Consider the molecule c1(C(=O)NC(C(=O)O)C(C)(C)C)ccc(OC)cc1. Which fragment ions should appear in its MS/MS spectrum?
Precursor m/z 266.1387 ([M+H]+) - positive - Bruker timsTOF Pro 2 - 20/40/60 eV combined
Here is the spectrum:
Dominant [over 30%] at m/z 135.044 [C8H7O2+].
Intermediate [5 to 30%] at m/z 77.039 [C6H5+], 92.026 [C6H4O+], 107.049 [C7H7O+].
CCS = 160.2
